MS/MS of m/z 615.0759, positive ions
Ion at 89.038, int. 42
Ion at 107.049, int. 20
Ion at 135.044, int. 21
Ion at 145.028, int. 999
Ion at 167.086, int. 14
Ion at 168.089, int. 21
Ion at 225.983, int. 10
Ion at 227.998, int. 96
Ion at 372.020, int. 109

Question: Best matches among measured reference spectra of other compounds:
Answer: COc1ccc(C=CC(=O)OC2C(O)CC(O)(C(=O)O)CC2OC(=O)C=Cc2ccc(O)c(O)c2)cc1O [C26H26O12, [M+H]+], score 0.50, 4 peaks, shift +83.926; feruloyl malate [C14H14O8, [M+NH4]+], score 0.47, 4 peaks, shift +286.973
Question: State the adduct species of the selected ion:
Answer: [M+H]+
Question: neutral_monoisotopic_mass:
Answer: 614.0681
Question: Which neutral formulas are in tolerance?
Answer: C29H24Cl2N2O7S (+0.8 ppm), C19H30Cl2FN2O11PS (+2.8 ppm), C24H24Cl2F4N2O6S (+2.9 ppm), C28H21ClF2N4O4S2 (+4.1 ppm); 584 CHNOPSFCl formulas within 5 ppm
Question: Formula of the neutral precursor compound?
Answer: C29H24Cl2N2O7S
Question: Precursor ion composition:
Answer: C29H25Cl2N2O7S+
Question: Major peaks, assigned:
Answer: 372.020 C19H12Cl2NO3+; 227.998 C10H8Cl2NO+; 145.028 C9H5O2+; 89.038 C7H5+
Question: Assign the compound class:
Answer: Carboxylic acids and derivatives / Amino acids, peptides, and analogues
Question: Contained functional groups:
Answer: carboxylic acid, amide, sulfone, benzene ring, furan, aryl chloride
Question: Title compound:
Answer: Lifitegrast
Question: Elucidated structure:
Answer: CS(=O)(=O)c1cccc(CC(NC(=O)c2c(Cl)cc3c(c2Cl)CCN(C(=O)c2ccc4ccoc4c2)C3)C(=O)O)c1
Question: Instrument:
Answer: Orbitrap ID-X
Question: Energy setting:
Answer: NCE 20/30/60 merged
